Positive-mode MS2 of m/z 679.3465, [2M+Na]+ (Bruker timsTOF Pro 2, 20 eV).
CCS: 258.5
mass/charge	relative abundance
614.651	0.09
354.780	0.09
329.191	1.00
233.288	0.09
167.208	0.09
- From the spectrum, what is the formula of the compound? C19H24N2O3
